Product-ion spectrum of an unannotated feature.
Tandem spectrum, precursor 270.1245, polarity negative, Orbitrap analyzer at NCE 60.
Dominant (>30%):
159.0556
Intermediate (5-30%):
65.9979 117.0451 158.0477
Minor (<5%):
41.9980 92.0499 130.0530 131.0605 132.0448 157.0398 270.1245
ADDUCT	[M-H]-
PRECURSOR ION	C15H16N3O2-
FRAGMENTS	159.0556 C9H7N2O-, 158.0477 C9H6N2O-, 131.0605 C8H7N2-, 130.0530 C8H6N2-, 92.0499 C6H6N-, 65.9979 C3NO-
DIAGNOSTIC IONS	41.9980 = cyanate
FORMULA	C15H17N3O2
RDBE	9
GROUPS	amide, secondary amine, benzene ring, pyrrolidine
SMILES	O=C(CC1CCNC1)Nc1cccc(-c2cnco2)c1
